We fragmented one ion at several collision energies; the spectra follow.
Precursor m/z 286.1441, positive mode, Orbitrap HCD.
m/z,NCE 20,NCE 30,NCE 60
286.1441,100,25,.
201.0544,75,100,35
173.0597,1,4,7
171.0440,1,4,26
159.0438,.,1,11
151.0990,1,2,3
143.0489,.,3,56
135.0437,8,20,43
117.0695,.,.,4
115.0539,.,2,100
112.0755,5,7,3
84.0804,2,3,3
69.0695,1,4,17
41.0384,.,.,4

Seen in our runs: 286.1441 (C17H20NO3+) tops the low-energy scan, 115.0539 (C9H7+) tops the high-energy scan.
{"adduct": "[M+H]+", "formula": "C17H19NO3", "smiles": "O=C(C=CC=Cc1ccc2c(c1)OCO2)N1CCCCC1", "name": "piperine"}
